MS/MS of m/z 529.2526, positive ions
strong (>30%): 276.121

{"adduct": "[2M+Na]+", "neutral_mass": "253.1314", "formula": "C13H19NO4", "instrument": "Bruker timsTOF Pro 2", "collision_energy": "60 eV", "ccs": "213.3"}
